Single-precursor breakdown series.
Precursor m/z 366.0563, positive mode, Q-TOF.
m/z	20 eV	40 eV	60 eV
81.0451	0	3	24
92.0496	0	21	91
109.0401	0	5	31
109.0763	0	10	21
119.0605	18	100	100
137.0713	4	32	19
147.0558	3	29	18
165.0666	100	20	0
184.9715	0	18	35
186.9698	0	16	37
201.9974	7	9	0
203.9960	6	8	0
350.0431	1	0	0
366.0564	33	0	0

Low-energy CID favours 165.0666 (C8H9N2O2+), whereas high-energy CID favours 119.0605 (C7H7N2+).
ADDUCT: [M+H]+
FRAGMENTS: 184.9715 C6H6BrN2+; 165.0666 C8H9N2O2+; 147.0558 C8H7N2O+; 137.0713 C7H9N2O+; 119.0605 C7H7N2+; 109.0763 C6H9N2+; 109.0401 C5H5N2O+; 92.0496 C6H6N+
FORMULA: C14H16BrN5O2
NAME: N-[1-(5-bromopyrimidin-2-yl)ethyl]-3-(oxolan-3-yl)-1H-pyrazole-4-carboxamide
SMILES: CC(NC(=O)c1c[nH]nc1C1CCOC1)c1ncc(Br)cn1
